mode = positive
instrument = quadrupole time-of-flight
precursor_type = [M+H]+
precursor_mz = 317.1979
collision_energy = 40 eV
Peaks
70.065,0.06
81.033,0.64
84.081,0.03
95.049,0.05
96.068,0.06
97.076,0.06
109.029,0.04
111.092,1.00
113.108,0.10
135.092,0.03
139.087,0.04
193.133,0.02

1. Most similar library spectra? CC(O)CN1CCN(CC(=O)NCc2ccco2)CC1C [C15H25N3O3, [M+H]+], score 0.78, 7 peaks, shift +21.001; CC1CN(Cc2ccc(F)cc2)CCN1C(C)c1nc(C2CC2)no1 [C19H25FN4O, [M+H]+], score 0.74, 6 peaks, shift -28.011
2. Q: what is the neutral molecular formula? C17H24N4O2
3. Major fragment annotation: 113.108 C6H13N2+; 111.092 C6H11N2+; 109.029 C6H5O2+; 97.076 C5H9N2+; 96.068 C5H8N2+; 95.049 C6H7O+; 81.033 C5H5O+; 70.065 C4H8N+
4. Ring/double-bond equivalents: 8
5. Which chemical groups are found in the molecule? amide; tertiary amine; piperazine; furan; pyrazole
6. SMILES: Cc1cc(C)n(Cc2ccc(C(=O)N3CCN(C)CC3C)o2)n1
7. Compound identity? 1-{5-[(3,5-dimethyl-1H-pyrazol-1-yl)methyl]furan-2-carbonyl}-2,4-dimethylpiperazine
